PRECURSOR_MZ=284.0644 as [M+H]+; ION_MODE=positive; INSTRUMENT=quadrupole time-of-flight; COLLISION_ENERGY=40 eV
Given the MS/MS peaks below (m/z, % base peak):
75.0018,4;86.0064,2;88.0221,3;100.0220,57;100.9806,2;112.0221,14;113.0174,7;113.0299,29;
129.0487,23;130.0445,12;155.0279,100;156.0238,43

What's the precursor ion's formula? C10H14N5OS2+. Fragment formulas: 156.0238 C5H6N3OS+; 155.0279 C6H7N2OS+; 100.0220 C4H6NS+. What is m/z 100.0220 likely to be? C4H6NS+. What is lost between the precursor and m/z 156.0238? C5H8N2S. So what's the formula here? C10H13N5OS2. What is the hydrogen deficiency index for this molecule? 7. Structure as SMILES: CCc1nnc(NC(=O)NCc2cnc(C)s2)s1.
